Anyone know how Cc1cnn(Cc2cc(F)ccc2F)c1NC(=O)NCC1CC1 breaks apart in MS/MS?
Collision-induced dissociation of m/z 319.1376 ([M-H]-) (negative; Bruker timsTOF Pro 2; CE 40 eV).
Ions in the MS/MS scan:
Abundant [over 30%]: 202.0791 [C11H9FN3-], 174.0730 [C11H9FN-], 186.0481, 200.0637
Less abundant [5 to 30%]: 158.0418, 134.0418, 79.0303 [C4H3N2-]
Low abundance [up to 5%]: 172.0573 [C11H7FN-], 173.0633, 148.0566
Ion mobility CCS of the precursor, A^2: 175.1
